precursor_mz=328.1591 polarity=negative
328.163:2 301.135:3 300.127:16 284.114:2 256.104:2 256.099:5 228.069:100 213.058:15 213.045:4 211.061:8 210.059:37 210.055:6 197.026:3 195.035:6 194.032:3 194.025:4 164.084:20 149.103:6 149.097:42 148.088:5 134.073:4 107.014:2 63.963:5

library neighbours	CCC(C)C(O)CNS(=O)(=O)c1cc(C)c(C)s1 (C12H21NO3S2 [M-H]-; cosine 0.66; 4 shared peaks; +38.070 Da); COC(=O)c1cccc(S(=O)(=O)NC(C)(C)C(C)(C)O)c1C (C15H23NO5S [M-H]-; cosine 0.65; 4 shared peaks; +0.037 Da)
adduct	[M-H]-
formula	C16H27NO4S
smiles	CCOc1cc(C)c(C(C)C)cc1S(=O)(=O)NC(CC)CO
instrument	Bruker timsTOF Pro 2
collision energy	40 eV
ccs	180.3
